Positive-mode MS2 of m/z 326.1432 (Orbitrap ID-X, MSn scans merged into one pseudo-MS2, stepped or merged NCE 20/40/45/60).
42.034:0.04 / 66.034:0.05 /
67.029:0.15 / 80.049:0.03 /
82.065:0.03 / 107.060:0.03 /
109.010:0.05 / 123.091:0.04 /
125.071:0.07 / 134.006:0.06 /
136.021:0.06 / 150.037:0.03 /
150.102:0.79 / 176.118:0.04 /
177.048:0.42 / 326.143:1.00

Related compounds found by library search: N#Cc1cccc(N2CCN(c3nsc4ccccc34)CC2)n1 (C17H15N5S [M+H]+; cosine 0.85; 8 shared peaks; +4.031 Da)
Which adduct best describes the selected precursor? [M+H]+
Formula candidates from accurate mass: C13H24FNO5S (0.0 ppm), C17H19N5S (-0.6 ppm), C11H21ClF5N3 (+4.6 ppm); 20 CHNOPSFCl formulas within 5 ppm
Empirical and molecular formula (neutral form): C17H19N5S
Interpreted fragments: 177.048 C9H9N2S+, 150.102 C8H12N3+, 136.021 C7H6NS+, 134.006 C7H4NS+, 66.034 C4H4N+
Compound: 3-[4-(4,6-dimethylpyrimidin-2-yl)piperazin-1-yl]-1,2-benzothiazole
Structure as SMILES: Cc1cc(C)nc(N2CCN(c3nsc4ccccc34)CC2)n1
